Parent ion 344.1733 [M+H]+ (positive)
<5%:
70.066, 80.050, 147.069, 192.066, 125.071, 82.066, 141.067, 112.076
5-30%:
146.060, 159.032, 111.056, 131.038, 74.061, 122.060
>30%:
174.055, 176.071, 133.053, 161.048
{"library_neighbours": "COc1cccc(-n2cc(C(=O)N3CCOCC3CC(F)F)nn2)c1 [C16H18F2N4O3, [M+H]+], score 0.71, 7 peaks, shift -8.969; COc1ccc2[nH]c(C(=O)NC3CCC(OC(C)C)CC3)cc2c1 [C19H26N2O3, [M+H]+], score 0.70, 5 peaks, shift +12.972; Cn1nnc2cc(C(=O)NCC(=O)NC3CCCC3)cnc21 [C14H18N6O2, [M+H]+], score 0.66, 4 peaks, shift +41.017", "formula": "C17H21N5O3", "fragments": "133.053 C6H5N4+, 122.060 C7H8NO+, 111.056 C5H7N2O+, 74.061 C3H8NO+, 70.066 C4H8N+", "groups": "amide, methoxy, secondary amine, benzene ring, morpholine, pyrrolidine", "smiles": "COc1ccc(-n2cc(C(=O)N3CCC4(CNCCO4)C3)nn2)cc1", "instrument": "Bruker timsTOF Pro 2", "collision_energy": "40 eV"}
